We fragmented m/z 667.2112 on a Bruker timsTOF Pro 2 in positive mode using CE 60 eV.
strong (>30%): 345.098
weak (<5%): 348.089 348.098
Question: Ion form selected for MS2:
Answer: [2M+Na]+
Question: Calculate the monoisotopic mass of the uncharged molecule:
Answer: 322.1100
Question: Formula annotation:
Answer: C14H18N4O3S
